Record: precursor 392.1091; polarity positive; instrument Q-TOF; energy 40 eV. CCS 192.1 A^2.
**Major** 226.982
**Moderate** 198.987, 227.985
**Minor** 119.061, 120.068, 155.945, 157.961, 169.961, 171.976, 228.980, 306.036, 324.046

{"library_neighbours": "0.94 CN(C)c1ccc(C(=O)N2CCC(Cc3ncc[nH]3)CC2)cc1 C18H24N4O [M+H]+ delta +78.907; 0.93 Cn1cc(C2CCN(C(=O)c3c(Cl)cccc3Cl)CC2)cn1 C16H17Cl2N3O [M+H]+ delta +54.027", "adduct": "[M+H]+", "formula": "C17H22BrN5O", "smiles": "Cc1c(NC(=O)c2cc(Br)cnc2N(C)C)cnn1C1CCCC1", "name": "5-bromo-N-(1-cyclopentyl-5-methyl-1H-pyrazol-4-yl)-2-(dimethylamino)pyridine-3-carboxamide"}
